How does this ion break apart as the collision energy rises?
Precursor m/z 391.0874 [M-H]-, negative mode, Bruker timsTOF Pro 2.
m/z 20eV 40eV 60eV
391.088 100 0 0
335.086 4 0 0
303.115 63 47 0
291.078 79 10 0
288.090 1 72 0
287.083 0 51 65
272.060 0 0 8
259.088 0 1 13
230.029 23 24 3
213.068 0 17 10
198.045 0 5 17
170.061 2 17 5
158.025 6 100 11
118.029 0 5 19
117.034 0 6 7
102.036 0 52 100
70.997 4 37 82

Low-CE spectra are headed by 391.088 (C20H15N4O3S-); high-CE spectra are headed by 102.036 (C7H4N-).
Question: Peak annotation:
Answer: 291.078 C17H11N2O3-; 158.025 C9H4NO2-; 118.029 C7H4NO-; 102.036 C7H4N-
Question: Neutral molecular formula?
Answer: C20H16N4O3S
Question: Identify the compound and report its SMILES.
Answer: Cc1cccc(NC(=O)c2oc3ccccc3c2NC(=O)c2snnc2C)c1
